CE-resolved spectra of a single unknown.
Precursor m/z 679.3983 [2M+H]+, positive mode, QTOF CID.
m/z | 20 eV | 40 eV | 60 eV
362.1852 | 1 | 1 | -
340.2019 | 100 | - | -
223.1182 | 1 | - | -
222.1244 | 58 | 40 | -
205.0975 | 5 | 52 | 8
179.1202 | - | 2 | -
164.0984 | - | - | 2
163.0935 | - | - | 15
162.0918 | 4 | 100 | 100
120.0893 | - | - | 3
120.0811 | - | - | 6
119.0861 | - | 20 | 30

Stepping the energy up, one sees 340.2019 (C20H26N3O2+) lose its lead to 162.0918 (C10H12NO+).
Fragments	340.2019 C20H26N3O2+; 222.1244 C11H16N3O2+; 205.0975 C11H13N2O2+; 162.0918 C10H12NO+; 119.0861 C9H11+
Formula	C20H25N3O2
Smiles	CC(=O)Nc1cccc(C(C)NC(=O)NC(C)c2ccccc2C)c1
